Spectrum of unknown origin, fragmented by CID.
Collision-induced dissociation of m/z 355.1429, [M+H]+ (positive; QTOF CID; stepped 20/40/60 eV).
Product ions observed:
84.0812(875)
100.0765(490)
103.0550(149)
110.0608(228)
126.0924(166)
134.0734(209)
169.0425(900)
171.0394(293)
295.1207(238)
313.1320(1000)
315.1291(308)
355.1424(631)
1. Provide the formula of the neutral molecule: C17H23ClN2O4
2. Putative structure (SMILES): C(C)(=O)N1CCCC(O)(C(=O)NCCc2ccc(OC)cc2Cl)C1
